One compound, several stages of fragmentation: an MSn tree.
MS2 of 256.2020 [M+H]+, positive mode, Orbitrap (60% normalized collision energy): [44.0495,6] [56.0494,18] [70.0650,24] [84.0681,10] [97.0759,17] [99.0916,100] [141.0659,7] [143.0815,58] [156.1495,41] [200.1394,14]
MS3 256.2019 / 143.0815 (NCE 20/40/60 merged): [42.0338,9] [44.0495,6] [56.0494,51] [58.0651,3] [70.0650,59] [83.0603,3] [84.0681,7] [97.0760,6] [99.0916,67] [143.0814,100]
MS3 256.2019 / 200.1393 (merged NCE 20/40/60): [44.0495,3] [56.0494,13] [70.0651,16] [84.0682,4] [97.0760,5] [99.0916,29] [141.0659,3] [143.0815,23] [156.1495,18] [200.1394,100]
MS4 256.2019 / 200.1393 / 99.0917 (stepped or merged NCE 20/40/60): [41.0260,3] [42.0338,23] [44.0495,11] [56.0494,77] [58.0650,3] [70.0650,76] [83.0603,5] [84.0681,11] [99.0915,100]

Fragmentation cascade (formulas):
C13H26N3O2+, minus C7H15N gives C6H11N2O2+
C13H26N3O2+, minus C4H8 gives C9H18N3O2+, minus C4H7NO2 gives C5H11N2+
Question: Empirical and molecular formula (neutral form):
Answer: C13H25N3O2
Question: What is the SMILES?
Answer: CC(C)(C)OC(=O)N1CCN(CC2CNC2)CC1
